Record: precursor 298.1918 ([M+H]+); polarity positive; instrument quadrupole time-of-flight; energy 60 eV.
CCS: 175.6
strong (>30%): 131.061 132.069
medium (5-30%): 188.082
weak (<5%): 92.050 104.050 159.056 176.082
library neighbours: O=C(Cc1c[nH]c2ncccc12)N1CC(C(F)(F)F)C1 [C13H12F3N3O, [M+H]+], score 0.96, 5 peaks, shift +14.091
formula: C18H23N3O
precursor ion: C18H24N3O+
smiles: CC(C)C1N(C(=O)c2cccc3ncn(C)c23)CC12CCC2
